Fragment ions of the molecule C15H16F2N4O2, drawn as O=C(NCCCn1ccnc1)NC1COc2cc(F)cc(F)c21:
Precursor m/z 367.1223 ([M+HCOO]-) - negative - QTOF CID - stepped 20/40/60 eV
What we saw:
67.031 [5] <C3H3N2-> | 129.016 [11] <C6H3F2O-> | 142.024 [12] | 143.032 [14] <C7H5F2O-> | 169.035 [8] | 170.042 [19] <C8H6F2NO-> | 210.074 [10] <C11H10F2NO-> | 278.112 [100] <C14H14F2N3O-> | 321.117 [38] <C15H15F2N4O2->
CCS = 184.4
